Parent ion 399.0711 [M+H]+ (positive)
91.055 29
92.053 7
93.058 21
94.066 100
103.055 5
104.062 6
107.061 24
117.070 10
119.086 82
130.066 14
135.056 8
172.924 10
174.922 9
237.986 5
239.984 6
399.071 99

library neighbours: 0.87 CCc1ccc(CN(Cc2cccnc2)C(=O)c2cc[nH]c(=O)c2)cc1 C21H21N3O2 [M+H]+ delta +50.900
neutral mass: 398.0630
formula: C20H19BrN2O2
precursor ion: C20H20BrN2O2+
smiles: CCc1ccc(CN(Cc2cccnc2)C(=O)c2ccc(Br)o2)cc1
instrument: Bruker timsTOF Pro 2
collision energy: stepped 20/40/60 eV
ccs: 188.7
